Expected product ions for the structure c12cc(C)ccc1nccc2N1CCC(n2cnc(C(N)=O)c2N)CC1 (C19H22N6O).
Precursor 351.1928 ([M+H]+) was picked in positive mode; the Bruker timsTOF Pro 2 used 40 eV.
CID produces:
tall (> 30 %)	171.092, 225.139
medium (5–30 %)	156.067, 159.092, 183.092, 210.116, 334.165
short (≤ 5 %)	176.082, 197.108, 279.160
